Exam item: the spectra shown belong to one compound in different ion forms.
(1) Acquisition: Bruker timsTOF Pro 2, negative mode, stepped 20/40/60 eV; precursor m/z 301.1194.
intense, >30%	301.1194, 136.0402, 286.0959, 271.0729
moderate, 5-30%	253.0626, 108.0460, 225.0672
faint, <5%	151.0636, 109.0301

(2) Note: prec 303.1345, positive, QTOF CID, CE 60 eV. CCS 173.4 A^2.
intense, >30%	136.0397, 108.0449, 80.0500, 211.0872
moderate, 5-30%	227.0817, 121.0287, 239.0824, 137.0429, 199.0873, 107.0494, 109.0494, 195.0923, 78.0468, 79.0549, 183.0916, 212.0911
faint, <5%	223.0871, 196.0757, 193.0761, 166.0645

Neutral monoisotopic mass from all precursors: 302.1267 from 301.1194 as [M-H]-, 302.1272 from 303.1345 as [M+H]+.
FORMULA: C16H18N2O4
FRAGMENTS: from the [M-H]- precursor, 286.0959 C15H14N2O4-; 271.0729 C14H11N2O4-; 253.0626 C14H9N2O3-; 136.0402 C7H6NO2-; 108.0460 C6H6NO-
SMILES: COc1cc(C)c(NC(=O)c2ccc(C)[nH]c2=O)cc1OC
